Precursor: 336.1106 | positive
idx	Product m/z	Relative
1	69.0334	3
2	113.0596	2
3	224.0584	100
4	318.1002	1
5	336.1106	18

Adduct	[M+H]+
Candidate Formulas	C14H20ClF2N3S (-0.4 ppm), C16H18ClN3O3 (-1.0 ppm), C11H19Cl2N7O (+1.5 ppm), C10H19F2NO9 (+1.6 ppm), C9H24Cl2N5O2P (-3.4 ppm); 33 CHNOPSFCl formulas within 5 ppm
Formula	C16H18ClN3O3
Smiles	COc1ccc(Cl)cc1-c1cc(NC(=O)CC2CCOC2)n[nH]1
Instrument	Orbitrap ID-X
Collision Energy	NCE 20%
